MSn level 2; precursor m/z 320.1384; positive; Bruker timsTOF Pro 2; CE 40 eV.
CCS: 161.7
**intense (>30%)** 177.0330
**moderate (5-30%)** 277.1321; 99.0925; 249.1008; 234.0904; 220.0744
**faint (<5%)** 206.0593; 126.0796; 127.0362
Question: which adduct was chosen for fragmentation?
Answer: [M+H]+
Question: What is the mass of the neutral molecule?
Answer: 319.1308
Question: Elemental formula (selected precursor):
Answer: C14H18F4N3O+
Question: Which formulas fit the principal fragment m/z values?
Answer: 277.1321 C13H17F4N2+; 249.1008 C11H13F4N2+; 234.0904 C11H12F4N+; 220.0744 C10H10F4N+; 99.0925 C5H11N2+
Question: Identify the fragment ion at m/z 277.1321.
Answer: C13H17F4N2+
Question: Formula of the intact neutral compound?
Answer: C14H17F4N3O
Question: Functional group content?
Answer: tertiary amine; urea; benzene ring; trifluoromethyl; aryl fluoride
Question: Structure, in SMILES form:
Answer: NC(=O)N1CCCN(Cc2ccc(F)cc2C(F)(F)F)CC1
Question: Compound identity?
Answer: 4-{[4-fluoro-2-(trifluoromethyl)phenyl]methyl}-1,4-diazepane-1-carboxamide
